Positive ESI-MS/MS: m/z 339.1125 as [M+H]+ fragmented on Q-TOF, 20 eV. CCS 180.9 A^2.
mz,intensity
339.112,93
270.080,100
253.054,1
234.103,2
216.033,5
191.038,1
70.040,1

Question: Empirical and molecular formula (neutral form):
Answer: C17H15ClN6
Question: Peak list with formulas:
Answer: 270.080 C15H13ClN3+, 216.033 C11H7ClN3+
Question: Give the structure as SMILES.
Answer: N#Cc1cnc2ccc(Cl)cc2c1N1CCC(n2cncn2)CC1
Question: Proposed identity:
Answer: 6-chloro-4-[4-(1H-1,2,4-triazol-1-yl)piperidin-1-yl]quinoline-3-carbonitrile
